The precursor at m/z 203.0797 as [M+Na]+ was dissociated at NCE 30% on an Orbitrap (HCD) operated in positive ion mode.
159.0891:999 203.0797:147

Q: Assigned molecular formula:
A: C9H12N2O2
Q: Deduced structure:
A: CC1CCCc2nc(C(=O)O)cn21
